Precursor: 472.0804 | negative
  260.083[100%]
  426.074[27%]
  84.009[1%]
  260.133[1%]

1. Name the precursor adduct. [M+HCOO]-
2. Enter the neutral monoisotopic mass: 427.0824
3. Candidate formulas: C21H18FN3O2S2 (-0.6 ppm), C12H24ClFNO10P (+2.7 ppm), C18H11F2N7O4 (-4.4 ppm), C16H23Cl2NO8 (+5.0 ppm); 126 CHNOPSFCl formulas within 5 ppm
4. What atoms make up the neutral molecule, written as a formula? C21H18FN3O2S2
5. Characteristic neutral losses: CH2O2 (formic acid from the adduct) to 426.074
6. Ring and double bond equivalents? 14
7. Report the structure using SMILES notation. Cn1nc(-c2ccc(F)cc2)cc1C(=O)NCC(O)c1ccc(-c2cccs2)s1
8. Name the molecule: N-(2-{[2,2'-bithiophene]-5-yl}-2-hydroxyethyl)-3-(4-fluorophenyl)-1-methyl-1H-pyrazole-5-carboxamide
9. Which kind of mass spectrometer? Orbitrap ID-X
10. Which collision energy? NCE 20%
